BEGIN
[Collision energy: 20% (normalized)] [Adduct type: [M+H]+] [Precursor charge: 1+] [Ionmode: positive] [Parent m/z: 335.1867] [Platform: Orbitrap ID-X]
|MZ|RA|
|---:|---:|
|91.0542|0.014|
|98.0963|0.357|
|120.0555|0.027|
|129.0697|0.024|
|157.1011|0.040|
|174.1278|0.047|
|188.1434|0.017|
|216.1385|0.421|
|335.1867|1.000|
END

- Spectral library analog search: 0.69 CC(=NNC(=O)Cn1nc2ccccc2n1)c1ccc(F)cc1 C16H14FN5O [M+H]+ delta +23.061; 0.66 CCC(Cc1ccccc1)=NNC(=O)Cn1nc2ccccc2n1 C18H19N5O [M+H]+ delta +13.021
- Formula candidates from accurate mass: C20H22N4O (+0.2 ppm), C14H27ClF4N2 (-1.4 ppm), C9H25ClF2N8O (-4.1 ppm); 17 CHNOPSFCl formulas within 5 ppm
- What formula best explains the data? C20H22N4O
- SMILES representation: O=C(Cn1nnc2ccccc21)N1CCCCCC1c1ccccc1
